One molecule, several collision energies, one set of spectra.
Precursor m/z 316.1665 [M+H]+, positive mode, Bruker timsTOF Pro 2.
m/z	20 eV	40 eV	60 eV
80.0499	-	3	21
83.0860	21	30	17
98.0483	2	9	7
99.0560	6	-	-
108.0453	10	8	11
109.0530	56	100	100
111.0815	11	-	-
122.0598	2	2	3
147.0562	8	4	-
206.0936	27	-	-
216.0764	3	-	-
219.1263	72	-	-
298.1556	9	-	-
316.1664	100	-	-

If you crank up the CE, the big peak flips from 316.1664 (C17H22N3O3+) to 109.0530 (C6H7NO+).
- Annotated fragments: 219.1263 C13H17NO2+; 206.0936 C10H12N3O2+; 111.0815 C7H11O+; 109.0530 C6H7NO+; 108.0453 C6H6NO+; 83.0860 C6H11+; 80.0499 C5H6N+
- Write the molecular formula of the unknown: C17H21N3O3
- Compound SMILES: c1cc(OCc2nnc(C)o2)ccc1NC(=O)C1CCCCC1
